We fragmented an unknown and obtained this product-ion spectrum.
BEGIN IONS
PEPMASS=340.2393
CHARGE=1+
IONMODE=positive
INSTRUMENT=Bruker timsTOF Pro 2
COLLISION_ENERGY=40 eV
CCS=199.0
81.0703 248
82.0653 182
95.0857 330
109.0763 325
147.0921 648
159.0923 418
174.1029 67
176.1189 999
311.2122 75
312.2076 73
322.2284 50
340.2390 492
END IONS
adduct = [M+H]+
formula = C21H29N3O
smiles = O=C(C1CCC(C2CCC2)CC1)N1CCc2nc(C3CC3)ncc2C1
